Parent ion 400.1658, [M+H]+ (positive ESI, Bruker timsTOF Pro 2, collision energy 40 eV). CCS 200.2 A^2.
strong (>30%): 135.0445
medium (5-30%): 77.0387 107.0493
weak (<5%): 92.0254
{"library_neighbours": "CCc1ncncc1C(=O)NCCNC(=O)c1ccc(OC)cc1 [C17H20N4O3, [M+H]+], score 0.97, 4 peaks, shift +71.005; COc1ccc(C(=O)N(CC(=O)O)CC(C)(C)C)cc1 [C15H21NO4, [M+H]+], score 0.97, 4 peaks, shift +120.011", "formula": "C24H21N3O3", "fragments": "135.0445 C8H7O2+; 107.0493 C7H7O+; 77.0387 C6H5+", "diagnostic_ions": "135.0445 = methylenedioxybenzyl or methoxybenzoyl; 77.0387 = phenyl", "smiles": "COc1cccc(C(=O)Nc2ccc(C)cc2-c2nc3ccc(C)cc3nc2O)c1"}
